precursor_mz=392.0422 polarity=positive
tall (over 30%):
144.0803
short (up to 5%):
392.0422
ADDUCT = [M+H]+
FORMULA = C17H18BrN3OS
SMILES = c1(C(=O)NCCc2c[nH]c3ccccc23)nc(Br)sc1C(C)C
INSTRUMENT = Orbitrap ID-X
COLLISION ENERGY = 20% (normalized)
